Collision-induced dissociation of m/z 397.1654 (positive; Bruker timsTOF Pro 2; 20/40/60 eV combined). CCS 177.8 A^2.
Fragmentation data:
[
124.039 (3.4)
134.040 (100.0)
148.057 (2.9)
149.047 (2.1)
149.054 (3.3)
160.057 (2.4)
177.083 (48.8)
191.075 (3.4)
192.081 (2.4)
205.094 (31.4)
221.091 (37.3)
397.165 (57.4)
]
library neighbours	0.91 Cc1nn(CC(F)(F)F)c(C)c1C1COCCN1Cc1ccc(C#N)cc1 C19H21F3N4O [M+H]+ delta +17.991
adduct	[M+H]+
formula	C19H20F4N4O
fragments	221.091 C9H12F3N2O+, 205.094 C9H12F3N2+, 134.040 C8H5FN+
rdbe	10
smiles	Cc1nn(CC(F)(F)F)c(C)c1C1COCCN1Cc1ccc(C#N)cc1F
